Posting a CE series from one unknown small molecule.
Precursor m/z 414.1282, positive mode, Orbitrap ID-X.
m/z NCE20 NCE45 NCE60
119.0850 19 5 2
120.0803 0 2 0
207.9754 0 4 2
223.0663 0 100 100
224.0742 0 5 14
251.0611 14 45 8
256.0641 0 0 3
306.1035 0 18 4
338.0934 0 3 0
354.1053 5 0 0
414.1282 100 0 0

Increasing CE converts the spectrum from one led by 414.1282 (C21H21FN3O3S+) to one led by 223.0663 (C14H8FN2+).
Q: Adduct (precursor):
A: [M+H]+
Q: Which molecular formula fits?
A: C21H20FN3O3S
Q: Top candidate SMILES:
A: C(CSC)C(NC(=O)c1cc(-c2ccccn2)nc2cc(F)ccc12)C(=O)OC
